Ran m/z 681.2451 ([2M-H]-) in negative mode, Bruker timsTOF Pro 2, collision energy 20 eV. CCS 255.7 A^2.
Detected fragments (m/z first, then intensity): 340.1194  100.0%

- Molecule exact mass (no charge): 341.1263
- What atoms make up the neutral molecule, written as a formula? C19H19NO5
- Which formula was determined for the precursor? C38H37N2O10-
- Assign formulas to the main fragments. 340.1194 C19H18NO5-
- Give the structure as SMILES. O=C(O)C1COCCN1C(=O)c1ccc(COc2ccccc2)cc1
